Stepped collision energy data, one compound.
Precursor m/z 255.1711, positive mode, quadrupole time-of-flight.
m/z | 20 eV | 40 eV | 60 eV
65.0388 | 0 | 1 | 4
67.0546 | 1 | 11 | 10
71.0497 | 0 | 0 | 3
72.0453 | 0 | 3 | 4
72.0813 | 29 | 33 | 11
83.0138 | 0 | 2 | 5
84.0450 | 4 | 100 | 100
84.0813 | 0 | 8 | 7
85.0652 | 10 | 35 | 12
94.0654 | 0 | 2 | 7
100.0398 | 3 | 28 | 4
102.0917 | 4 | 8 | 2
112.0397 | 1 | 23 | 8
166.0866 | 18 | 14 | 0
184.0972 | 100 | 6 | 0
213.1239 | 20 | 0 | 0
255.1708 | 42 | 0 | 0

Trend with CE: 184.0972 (C9H14NO3+) dominant early, 84.0450 (C4H6NO+) dominant late.
ADDUCT: [M+H]+
FRAGMENTS: 213.1239 C10H17N2O3+, 184.0972 C9H14NO3+, 166.0866 C9H12NO2+, 112.0397 C5H6NO2+, 100.0398 C4H6NO2+, 85.0652 C5H9O+, 84.0450 C4H6NO+, 72.0813 C4H10N+
FORMULA: C13H22N2O3
SMILES: CC(C)N1CC(C(=O)NCC2CCCO2)CC1=O
